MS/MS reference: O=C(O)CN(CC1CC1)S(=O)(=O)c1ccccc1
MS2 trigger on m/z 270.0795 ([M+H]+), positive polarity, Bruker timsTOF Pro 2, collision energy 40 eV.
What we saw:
77.039 [1000]; 114.056 [20]; 141.000 [491]; 170.026 [53]
Ion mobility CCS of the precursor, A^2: 154.9
